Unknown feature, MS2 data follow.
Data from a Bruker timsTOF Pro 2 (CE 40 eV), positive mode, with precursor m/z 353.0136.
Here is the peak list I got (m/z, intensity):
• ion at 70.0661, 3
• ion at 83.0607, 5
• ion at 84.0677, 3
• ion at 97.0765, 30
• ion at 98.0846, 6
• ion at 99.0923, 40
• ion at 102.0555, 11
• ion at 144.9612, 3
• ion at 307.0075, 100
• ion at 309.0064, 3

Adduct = [M+H]+
Precursor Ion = C12H15Cl2N2O4S+
Formula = C12H14Cl2N2O4S
Smiles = C1CN(CC(=O)O)CCN1S(=O)(=O)c1ccc(Cl)c(Cl)c1
